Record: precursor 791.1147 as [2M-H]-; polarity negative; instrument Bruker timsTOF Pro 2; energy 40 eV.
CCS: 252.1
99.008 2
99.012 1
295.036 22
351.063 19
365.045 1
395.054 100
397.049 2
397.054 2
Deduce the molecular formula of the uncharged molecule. C17H14F2N2O5S. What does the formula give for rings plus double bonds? 11. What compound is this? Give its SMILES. O=C(O)C1CC(=O)N(c2ccc(S(=O)(=O)Nc3c(F)cccc3F)cc2)C1.
